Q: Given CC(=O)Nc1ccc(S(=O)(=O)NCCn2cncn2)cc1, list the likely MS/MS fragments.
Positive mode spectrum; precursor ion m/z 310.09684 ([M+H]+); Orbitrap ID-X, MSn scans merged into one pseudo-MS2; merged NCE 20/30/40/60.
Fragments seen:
65.03841=999
70.03972=199 (C2H4N3+)
80.04933=173
92.04927=203 (C6H6N+)
93.03324=359
108.04413=435
134.05983=856 (C8H8NO+)
156.01112=134 (C6H6NO2S+)
198.02178=923 (C8H8NO3S+)
241.06410=380 (C10H13N2O3S+)
268.08624=161 (C10H14N5O2S+)
310.09671=992 (C12H16N5O3S+)
